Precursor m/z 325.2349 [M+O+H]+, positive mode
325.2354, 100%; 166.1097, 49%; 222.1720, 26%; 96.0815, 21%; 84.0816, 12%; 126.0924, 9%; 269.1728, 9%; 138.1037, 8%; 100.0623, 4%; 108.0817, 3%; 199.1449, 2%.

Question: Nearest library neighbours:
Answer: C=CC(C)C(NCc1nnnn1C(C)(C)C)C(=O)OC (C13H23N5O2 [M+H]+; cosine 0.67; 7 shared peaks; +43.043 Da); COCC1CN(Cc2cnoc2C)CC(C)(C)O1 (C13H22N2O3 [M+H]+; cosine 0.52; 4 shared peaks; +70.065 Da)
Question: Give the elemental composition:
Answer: C15H28N6O
Question: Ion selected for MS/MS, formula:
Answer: C15H29N6O2+
Question: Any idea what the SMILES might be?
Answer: CC(C)(C)n1nnnc1CNC1CCCC1N1CCC(O)C1
Question: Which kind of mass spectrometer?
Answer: Bruker timsTOF Pro 2
Question: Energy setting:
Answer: 20/40/60 eV combined
Question: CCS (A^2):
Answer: 178.1
